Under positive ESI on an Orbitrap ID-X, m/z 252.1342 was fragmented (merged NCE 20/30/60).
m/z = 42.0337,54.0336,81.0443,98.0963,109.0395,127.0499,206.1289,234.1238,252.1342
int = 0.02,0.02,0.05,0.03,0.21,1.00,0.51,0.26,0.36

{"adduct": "[M+H]+", "formula": "C12H17N3O3", "smiles": "Cn1cnc(C(=O)N2CCCC(C)(C(=O)O)C2)c1"}
